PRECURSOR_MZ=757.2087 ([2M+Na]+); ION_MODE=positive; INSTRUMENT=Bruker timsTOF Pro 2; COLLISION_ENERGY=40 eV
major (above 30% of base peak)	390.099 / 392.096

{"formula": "C20H18ClN3O2"}
